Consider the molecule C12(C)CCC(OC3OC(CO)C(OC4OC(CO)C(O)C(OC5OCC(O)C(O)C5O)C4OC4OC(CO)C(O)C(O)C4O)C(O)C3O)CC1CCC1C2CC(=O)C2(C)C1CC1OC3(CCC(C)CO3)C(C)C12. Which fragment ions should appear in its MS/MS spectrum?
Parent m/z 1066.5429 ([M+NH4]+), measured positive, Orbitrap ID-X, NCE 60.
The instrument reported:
73.0281 (46, C3H5O2+), 85.0280 (100, C4H5O2+), 97.0280 (49, C5H5O2+)
